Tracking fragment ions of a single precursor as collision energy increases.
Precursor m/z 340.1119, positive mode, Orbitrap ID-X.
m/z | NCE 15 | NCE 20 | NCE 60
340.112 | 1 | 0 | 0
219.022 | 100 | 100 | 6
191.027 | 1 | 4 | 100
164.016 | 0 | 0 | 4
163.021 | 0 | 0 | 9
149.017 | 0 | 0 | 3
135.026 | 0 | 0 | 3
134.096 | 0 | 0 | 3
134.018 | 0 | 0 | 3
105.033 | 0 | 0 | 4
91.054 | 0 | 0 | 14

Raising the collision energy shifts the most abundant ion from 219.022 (C10H7N2O2S+) to 191.027 (C9H7N2OS+).
Q: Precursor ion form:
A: [M+H]+
Q: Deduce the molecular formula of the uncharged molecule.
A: C18H17N3O2S
Q: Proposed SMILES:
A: Cc1cc(C)cc(NC(=O)CSc2ccc(-c3ccco3)nn2)c1
